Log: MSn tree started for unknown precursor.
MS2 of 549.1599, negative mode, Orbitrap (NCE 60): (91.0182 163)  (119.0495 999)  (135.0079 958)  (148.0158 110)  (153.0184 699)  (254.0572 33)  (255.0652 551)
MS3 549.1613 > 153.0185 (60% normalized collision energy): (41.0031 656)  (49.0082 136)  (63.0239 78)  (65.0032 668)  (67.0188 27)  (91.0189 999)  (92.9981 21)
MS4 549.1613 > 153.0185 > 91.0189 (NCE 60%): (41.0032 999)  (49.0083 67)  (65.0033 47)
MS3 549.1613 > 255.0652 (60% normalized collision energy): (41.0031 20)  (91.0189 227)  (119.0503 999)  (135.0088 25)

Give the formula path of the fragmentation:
C26H29O13- -(C19H24O9)-> C7H5O4- -(CH2O3)-> C6H3O-
C26H29O13- -(C11H18O9)-> C15H11O4-
Adduct	[M-H]-
Formula	C26H30O13
Smiles	O=C(C=Cc1ccc(OC2OC(CO)C(O)C(O)C2OC2OCC(O)(CO)C2O)cc1)c1ccc(O)cc1O
Name	Isoliquiritin apioside
